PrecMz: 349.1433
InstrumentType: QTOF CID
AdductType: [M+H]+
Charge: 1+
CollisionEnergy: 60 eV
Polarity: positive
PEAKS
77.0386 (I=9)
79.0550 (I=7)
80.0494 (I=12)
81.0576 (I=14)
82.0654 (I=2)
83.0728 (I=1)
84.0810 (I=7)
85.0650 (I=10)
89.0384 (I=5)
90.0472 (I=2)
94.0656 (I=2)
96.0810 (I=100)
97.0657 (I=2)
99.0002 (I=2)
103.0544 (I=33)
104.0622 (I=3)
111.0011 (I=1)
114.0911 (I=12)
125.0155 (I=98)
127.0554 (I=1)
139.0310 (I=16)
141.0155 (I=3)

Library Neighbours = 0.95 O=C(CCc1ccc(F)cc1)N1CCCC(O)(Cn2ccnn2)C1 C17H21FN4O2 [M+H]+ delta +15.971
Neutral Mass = 348.1353
Formula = C17H21ClN4O2
Diagnostic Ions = 125.0155 = chlorobenzyl, 84.0810 = tetrahydropyridinium (piperidine type), 77.0386 = phenyl
Smiles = O=C(CCc1ccc(Cl)cc1)N1CCCC(O)(Cn2ccnn2)C1
